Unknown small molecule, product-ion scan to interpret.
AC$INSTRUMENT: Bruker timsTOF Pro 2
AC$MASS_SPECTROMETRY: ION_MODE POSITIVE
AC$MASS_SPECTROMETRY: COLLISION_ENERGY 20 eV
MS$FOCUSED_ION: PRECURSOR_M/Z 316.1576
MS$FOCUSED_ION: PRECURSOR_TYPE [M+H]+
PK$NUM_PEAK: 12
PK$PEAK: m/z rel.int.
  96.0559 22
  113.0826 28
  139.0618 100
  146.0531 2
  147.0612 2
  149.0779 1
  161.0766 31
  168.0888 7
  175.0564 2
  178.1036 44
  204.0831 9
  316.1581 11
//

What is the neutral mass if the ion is [M+H]+? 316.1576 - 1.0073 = 315.1503 Da.
10 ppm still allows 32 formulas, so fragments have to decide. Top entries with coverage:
C13H19F2N5O2 -1.1 ppm, 95%
C16H18FN5O +2.5 ppm, 100%
C11H21N7O2S +8.2 ppm, 81%
C13H22FN5OS -8.2 ppm, 95%
C16H18FN5O accounts for the largest share of fragment intensity and is selected (+2.5 ppm, RDBE 10).
Working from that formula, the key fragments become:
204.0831 C12H11FNO+, loss of C4H8N4
178.1036 C11H13FN+, loss of C5H6N4O
168.0888 C6H10N5O+, loss of C10H9F
161.0766 C11H10F+, loss of C5H9N5O
139.0618 C5H7N4O+, loss of C11H12FN
113.0826 C4H9N4+, loss of C12H10FNO
96.0559 C4H6N3+, loss of C12H13FN2O
Cleavage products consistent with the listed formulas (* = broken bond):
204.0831 *C(=O)N1CC=C(c2ccc(F)cc2)CC1
178.1036 *N1CC=C(c2ccc(F)cc2)CC1
161.0766 *CC=C(CC*)c1ccc(F)cc1
139.0618 *C(=O)NCc1ncn(C)n1
Structure: Cn1cnc(CNC(=O)N2CC=C(c3ccc(F)cc3)CC2)n1 (C16H18FN5O).
